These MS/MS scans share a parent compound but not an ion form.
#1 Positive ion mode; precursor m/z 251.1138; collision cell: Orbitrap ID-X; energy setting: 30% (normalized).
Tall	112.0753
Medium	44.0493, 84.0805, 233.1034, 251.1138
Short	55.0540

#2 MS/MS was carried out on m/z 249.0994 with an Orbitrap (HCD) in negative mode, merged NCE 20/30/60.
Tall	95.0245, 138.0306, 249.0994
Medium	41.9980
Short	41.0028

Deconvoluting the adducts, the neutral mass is 250.1065 from 251.1138 as [M+H]+, 250.1067 from 249.0994 as [M-H]-.
What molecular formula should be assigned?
C11H14N4O3
Peak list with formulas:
from the [M+H]+ precursor, 233.1034 C11H13N4O2+, 112.0753 C6H10NO+, 84.0805 C5H10N+, 44.0493 C2H6N+
What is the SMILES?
CN1CCC(CNC(=O)c2cc(=O)[nH]cn2)C1=O
